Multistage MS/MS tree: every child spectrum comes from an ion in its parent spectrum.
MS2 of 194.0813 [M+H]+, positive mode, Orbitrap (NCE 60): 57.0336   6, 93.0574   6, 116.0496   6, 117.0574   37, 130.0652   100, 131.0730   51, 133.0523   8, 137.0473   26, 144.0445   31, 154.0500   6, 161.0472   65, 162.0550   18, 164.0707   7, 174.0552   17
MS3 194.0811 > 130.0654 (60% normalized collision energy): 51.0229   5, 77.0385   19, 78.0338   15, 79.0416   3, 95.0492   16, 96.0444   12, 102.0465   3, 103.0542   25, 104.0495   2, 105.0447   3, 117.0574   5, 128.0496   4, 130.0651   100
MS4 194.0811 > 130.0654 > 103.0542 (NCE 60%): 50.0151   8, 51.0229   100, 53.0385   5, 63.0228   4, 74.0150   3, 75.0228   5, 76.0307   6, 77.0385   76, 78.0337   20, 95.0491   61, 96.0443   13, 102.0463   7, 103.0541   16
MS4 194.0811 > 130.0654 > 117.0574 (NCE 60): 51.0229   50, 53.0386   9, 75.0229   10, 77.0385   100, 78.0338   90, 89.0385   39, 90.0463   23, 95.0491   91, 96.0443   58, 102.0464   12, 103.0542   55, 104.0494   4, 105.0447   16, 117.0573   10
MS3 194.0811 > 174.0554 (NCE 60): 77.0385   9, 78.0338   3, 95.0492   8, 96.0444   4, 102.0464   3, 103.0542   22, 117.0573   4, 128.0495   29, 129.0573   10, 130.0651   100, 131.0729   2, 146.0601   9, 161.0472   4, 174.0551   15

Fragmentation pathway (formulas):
C10H12NO3+ -(CH4O3)-> C9H8N+ -(CHN)-> C8H7+
C10H12NO3+ -(CH4O3)-> C9H8N+ -(CH)-> C8H7N+
C10H12NO3+ -(H4O)-> C10H8NO2+
FORMULA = C10H11NO3
SMILES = O=C(O)c1ccnc(C2CCCO2)c1
